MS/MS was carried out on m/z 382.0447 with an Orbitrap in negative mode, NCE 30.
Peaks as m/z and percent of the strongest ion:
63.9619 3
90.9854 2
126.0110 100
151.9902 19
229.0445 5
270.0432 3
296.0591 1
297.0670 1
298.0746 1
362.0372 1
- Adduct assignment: [M-H]-
- So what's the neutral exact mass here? 383.0507
- Candidate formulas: C12H16F2N3O5PS (+0.9 ppm), C13H14Cl2F3N5O (-2.0 ppm), C16H15ClFN3O3S (+3.4 ppm), C9H14F4N3O7P (+3.7 ppm); 88 CHNOPSFCl formulas within 5 ppm
- Molecular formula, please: C16H15ClFN3O3S
- Give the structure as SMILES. O=C(Cc1ccc(Cl)cn1)Nc1cc(N2CCCS2(=O)=O)ccc1F
